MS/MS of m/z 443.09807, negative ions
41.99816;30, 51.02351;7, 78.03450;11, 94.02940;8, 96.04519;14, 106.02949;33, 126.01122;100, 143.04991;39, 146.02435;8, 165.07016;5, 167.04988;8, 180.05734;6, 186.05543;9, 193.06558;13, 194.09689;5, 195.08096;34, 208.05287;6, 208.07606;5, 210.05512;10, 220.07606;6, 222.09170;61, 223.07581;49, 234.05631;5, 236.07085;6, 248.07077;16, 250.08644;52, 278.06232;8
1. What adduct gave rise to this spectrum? [M-H]-
2. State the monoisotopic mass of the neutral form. 444.1052
3. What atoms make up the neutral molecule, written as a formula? C23H19ClF2N2O3
4. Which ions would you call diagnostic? 41.99816 = cyanate
5. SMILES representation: O=C(Nc1ccc(Cl)cc1)C1CN(C(=O)c2cccc(-c3ccco3)c2)CC(F)(F)C1
6. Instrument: Orbitrap ID-X
7. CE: NCE 60
